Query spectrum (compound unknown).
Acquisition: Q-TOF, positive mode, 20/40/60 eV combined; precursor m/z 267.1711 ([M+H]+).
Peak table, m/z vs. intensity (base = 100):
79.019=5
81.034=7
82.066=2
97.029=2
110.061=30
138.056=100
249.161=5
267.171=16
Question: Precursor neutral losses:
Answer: H2O (water) to 249.161
Question: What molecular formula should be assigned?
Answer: C14H22N2O3
Question: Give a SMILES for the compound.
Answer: CNC(=O)c1ccc(CN(C)C2CCCCC2O)o1
Question: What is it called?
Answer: 5-{[(2-hydroxycyclohexyl)(methyl)amino]methyl}-N-methylfuran-2-carboxamide
